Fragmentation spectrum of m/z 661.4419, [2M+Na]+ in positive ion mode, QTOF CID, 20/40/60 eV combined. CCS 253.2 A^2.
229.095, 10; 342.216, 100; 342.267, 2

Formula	C18H29N3O2
Smiles	CN(CC1CCCC1)C(=O)NCC(c1ccco1)N1CCCC1
